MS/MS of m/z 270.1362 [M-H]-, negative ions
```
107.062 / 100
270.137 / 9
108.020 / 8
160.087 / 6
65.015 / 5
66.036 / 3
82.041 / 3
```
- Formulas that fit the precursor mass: C14H17N5O (+0.6 ppm), C8H19F2N5O3 (-7.8 ppm), C9H23FN3O3P (-9.7 ppm); 14 CHNOPSFCl formulas within 10 ppm
- Elemental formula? C14H17N5O
- What's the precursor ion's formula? C14H16N5O-
- Fragment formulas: 108.020 C4H2N3O-, 107.062 C6H7N2-, 65.015 C3HN2-
- Which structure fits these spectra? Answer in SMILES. O=C(Nc1ccnn1CC1CC1)c1cc(C2CC2)[nH]n1
- Instrument: Bruker timsTOF Pro 2
- Which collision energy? 40 eV
- CCS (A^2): 168.9
